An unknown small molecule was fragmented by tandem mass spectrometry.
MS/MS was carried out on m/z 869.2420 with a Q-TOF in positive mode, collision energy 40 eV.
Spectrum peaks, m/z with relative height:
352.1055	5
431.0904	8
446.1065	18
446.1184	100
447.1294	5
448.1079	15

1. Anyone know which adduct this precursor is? [2M+Na]+
2. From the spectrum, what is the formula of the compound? C22H21N3O4S
3. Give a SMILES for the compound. CC(c1ccc(S(C)=O)cc1)N(C)C(=O)Cn1cnc2c(oc3ccccc32)c1=O
